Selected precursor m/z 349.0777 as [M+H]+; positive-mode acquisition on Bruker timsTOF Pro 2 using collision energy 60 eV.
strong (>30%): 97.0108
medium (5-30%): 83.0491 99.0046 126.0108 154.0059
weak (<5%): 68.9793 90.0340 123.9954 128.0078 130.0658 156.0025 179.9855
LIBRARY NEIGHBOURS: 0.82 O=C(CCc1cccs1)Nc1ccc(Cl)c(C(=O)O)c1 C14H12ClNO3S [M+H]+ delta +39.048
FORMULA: C17H17ClN2O2S
SMILES: C(=O)(NCc1cccs1)c1cc(NC(=O)C2CC2C)ccc1Cl
